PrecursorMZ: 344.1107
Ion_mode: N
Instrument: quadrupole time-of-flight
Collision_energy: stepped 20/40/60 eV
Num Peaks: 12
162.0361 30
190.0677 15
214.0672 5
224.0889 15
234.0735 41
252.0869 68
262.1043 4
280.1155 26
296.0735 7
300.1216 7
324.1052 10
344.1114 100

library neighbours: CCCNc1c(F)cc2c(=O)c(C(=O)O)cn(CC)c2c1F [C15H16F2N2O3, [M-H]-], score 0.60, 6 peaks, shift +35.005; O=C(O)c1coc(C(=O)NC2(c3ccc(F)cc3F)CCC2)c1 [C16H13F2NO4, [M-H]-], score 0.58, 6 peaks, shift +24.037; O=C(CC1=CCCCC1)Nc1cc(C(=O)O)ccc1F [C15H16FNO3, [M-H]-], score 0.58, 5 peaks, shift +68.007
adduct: [M-H]-
neutral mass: 345.1176
formula: C19H17F2NO3
fragments: 324.1052 C19H15FNO3-, 300.1216 C18H16F2NO-, 296.0735 C17H11FNO3-, 190.0677 C11H9FNO-, 162.0361 C9H5FNO-
neutral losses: FH (hydrogen fluoride) to 324.1052, CO2 (carbon dioxide) to 300.1216
smiles: Cc1ccc(C(=O)O)cc1NC(=O)C1(c2ccc(F)cc2F)CCC1
